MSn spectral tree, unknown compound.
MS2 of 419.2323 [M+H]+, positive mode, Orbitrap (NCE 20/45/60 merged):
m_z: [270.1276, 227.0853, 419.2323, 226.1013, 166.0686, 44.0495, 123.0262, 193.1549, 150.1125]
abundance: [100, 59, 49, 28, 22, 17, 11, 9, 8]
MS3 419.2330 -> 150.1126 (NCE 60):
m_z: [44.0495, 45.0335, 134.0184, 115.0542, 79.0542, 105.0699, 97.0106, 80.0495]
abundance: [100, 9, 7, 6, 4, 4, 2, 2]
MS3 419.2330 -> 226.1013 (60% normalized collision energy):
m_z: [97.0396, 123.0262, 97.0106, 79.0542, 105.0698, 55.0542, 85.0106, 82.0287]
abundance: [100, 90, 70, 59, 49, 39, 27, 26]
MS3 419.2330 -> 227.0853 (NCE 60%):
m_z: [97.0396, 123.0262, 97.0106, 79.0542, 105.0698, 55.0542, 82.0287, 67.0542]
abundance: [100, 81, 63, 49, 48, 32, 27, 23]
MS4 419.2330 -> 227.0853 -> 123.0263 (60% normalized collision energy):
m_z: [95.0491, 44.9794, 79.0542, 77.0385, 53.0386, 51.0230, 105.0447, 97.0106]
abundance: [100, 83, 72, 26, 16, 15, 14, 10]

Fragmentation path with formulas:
C18H35N4O5S+ -(C12H19N3O2S)-> C6H16NO3+
C18H35N4O5S+ -(C8H19NO4)-> C10H16N3OS+
formula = C18H34N4O5S
class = Organoheterocyclic compounds / Biotin and derivatives
smiles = NCCOCCOCCOCCNC(=O)CCCCC1SCC2NC(=O)NC21
name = Biotin-PEG3-Amine
